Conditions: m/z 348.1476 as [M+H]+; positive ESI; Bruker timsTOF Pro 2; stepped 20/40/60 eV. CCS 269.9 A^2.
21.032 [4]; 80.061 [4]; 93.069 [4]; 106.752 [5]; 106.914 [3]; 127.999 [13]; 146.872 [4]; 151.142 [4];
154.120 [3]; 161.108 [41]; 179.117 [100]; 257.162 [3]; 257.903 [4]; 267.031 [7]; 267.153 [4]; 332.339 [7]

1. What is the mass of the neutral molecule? 347.1401
2. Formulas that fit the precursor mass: C18H22ClN3O2 (+0.8 ppm), C12H22F4N3O2P (+5.0 ppm), C13H28ClFNO4P (-7.3 ppm), C9H23FN5O6P (+9.6 ppm); 64 CHNOPSFCl formulas within 10 ppm
3. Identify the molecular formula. C18H22ClN3O2
4. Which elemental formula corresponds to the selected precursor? C18H23ClN3O2+
5. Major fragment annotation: 179.117 C10H15N2O+, 93.069 C7H9+, 80.061 C6H8+
6. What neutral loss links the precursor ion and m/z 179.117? C8H8ClNO
7. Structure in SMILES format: Cc1ccc(C(=O)NC(c2cnn(C)c2)C2(CO)CCC2)c(Cl)c1
